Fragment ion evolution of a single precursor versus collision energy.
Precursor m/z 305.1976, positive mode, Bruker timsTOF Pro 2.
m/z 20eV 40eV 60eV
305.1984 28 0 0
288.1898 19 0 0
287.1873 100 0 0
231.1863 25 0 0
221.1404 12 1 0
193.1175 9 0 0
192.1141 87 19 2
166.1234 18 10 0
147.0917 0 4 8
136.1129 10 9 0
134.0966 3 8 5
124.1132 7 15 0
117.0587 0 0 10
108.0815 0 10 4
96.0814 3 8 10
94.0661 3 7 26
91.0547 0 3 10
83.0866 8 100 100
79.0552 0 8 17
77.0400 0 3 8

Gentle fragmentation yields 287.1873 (C16H23N4O+) as the main ion, while stronger fragmentation makes 83.0866 (C6H11+) the main ion.
{"adduct": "[M+H]+", "fragments": "287.1873 C16H23N4O+, 221.1404 C11H17N4O+, 192.1141 C10H14N3O+, 108.0815 C7H10N+, 94.0661 C6H8N+, 83.0866 C6H11+, 79.0552 C6H7+", "formula": "C16H24N4O2", "smiles": "Cc1c(C(=O)N2CC(O)C3(CC3)C2)nnn1CC1CCCC1"}
